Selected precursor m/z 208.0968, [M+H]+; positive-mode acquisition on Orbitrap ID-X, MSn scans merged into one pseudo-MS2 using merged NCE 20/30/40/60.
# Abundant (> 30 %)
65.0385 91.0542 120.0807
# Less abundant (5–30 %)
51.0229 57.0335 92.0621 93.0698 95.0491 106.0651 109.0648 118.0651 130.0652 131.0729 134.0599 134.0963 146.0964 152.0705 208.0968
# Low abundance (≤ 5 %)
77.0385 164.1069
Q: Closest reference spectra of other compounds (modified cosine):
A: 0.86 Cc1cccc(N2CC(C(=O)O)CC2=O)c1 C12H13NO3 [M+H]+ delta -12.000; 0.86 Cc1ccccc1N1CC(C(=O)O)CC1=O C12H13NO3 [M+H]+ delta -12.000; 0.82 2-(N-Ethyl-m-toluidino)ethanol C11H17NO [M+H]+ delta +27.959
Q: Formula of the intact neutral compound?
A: C11H13NO3
Q: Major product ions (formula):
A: 120.0807 C8H10N+; 118.0651 C8H8N+; 93.0698 C7H9+; 92.0621 C7H8+; 91.0542 C7H7+
Q: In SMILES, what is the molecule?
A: Cc1cccc(N2CC(CO)OC2=O)c1
Q: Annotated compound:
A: Toloxatone
